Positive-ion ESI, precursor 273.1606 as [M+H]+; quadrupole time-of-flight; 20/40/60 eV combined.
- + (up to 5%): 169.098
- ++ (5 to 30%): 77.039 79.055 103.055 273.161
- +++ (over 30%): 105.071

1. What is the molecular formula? C16H20N2O2
2. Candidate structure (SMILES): Cc1ccc(Cn2nc(C)c(CCC(=O)O)c2C)cc1
